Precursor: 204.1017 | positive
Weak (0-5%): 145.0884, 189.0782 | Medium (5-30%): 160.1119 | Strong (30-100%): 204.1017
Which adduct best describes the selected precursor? [M+H]+. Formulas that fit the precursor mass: C12H13NO2 (-1.0 ppm), C7H14ClN5 (+3.2 ppm), C5H13N7S (-4.4 ppm). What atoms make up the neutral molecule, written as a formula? C12H13NO2. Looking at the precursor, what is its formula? C12H14NO2+. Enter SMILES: CC1=Nc2cccc(C(=O)O)c2C1(C)C. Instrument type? Orbitrap ID-X. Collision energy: 20% (normalized).
